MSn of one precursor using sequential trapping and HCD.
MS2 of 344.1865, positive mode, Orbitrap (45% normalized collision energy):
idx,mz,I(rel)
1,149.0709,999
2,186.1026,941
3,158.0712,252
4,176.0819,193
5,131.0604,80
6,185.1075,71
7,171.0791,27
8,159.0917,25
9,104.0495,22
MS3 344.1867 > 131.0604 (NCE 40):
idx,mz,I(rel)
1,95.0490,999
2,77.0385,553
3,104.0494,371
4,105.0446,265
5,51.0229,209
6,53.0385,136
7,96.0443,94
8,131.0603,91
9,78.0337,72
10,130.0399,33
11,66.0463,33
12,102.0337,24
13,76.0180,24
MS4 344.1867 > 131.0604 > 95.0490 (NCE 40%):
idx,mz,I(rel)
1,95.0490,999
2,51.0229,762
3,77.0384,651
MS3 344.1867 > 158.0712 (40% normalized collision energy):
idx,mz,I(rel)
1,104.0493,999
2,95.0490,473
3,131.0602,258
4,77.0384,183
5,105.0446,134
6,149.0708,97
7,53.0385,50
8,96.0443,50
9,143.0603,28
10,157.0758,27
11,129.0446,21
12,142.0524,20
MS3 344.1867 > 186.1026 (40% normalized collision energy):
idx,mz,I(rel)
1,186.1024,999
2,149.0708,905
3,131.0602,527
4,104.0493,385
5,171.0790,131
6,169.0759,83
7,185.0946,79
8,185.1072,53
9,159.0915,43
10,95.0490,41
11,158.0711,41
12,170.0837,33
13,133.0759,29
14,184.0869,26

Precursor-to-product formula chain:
C21H22N5+ -(C13H15N3)-> C8H7N2+
C21H22N5+ -(C12H14N2)-> C9H8N3+
C21H22N5+ -(C10H10N2)-> C11H12N3+
Which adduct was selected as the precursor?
[M+H]+
Anyone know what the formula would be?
C21H21N5
Name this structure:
2-[3-(2-cyclopropyl-1H-1,3-benzodiazol-1-yl)azetidin-1-yl]-4,6-dimethylpyridine-3-carbonitrile
Can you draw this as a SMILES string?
Cc1cc(C)c(C#N)c(N2CC(n3c(C4CC4)nc4ccccc43)C2)n1
